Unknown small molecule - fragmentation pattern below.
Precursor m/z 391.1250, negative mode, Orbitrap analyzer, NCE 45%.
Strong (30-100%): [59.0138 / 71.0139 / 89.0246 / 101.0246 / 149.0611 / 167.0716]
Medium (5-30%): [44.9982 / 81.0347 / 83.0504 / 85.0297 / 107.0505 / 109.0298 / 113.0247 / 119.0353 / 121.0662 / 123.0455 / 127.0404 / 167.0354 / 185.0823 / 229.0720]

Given [M-H]-, one obtains M = 391.1250 + 1.0073 = 392.1323 Da.
Formula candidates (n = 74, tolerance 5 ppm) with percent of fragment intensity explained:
C12H21ClN8O5 -0.2 ppm, 100%
C11H21N8O6P +0.3 ppm, 100%
C16H24O11 +1.1 ppm, 100%
C17H28O6S2 -1.2 ppm, 100%
C17H20N4O7 -2.4 ppm, 100%
Fragment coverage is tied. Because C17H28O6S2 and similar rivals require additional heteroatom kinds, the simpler C16H24O11 is chosen (+1.1 ppm; RDBE 5).
How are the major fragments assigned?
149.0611 C9H9O2-, loss of C7H14O9
101.0246 C4H5O3-, loss of C12H18O8
89.0246 C3H5O3-, loss of C13H18O8
71.0139 C3H3O2-, loss of C13H20O9
59.0138 C2H3O2-, loss of C14H20O9; acetate or sugar cross-ring ion
Fragment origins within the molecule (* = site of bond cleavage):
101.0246 *C(O)C(O)C(*)CO
71.0139 *C=C(*)C(=O)O
How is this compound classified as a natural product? Terpenoids; Monoterpenoids
Organism(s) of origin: Gardenia jasminoides, Barleria lupulina and 5 more
Annotated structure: Shanzhiside (C16H24O11), CC1(O)CC(O)C2C(C(=O)O)=COC(OC3OC(CO)C(O)C(O)C3O)C21
